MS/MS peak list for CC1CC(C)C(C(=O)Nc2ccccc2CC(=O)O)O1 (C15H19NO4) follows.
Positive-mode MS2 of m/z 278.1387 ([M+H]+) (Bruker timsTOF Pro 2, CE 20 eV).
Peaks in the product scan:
99.0812: 100% C6H11O+ | 106.0659: 2% C7H8N+ | 134.0609: 12% C8H8NO+ | 152.0714: 7% C8H10NO2+ | 278.1388: 4% C15H20NO4+
Collision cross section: 160.6
